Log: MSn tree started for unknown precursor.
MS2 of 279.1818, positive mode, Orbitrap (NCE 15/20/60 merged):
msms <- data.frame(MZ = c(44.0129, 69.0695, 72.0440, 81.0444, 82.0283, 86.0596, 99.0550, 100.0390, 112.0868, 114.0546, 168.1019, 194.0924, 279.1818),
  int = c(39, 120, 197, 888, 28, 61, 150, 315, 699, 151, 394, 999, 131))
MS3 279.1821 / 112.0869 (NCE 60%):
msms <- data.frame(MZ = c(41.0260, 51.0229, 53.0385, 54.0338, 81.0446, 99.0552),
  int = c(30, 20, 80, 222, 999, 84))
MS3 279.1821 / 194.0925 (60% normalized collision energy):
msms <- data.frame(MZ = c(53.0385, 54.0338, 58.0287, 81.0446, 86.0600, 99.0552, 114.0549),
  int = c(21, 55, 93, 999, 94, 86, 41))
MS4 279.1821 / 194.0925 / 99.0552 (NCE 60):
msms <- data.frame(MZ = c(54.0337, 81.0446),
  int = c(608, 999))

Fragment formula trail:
C14H23N4O2+, minus C9H13NO2 gives C5H10N3+
C14H23N4O2+, minus C5H11N gives C9H12N3O2+, minus C5H5NO gives C4H7N2O+
1. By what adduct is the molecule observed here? [M+H]+
2. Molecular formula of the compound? C14H22N4O2
3. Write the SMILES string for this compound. CN(Cc1ccn[nH]1)C(=O)CCC(=O)NC1CCCC1
